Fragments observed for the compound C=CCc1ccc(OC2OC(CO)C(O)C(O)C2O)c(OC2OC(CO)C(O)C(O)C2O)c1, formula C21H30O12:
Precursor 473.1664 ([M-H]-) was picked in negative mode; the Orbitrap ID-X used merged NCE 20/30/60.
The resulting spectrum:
# Peak m/z,rel_int,label
59.0135,24,C2H3O2-
89.0241,44,C3H5O3-
101.0242,31,C4H5O3-
119.0348,32,C4H7O4-
148.0527,28,C9H8O2-
149.0605,999,C9H9O2-
311.1123,63,C15H19O7-
323.0967,46,
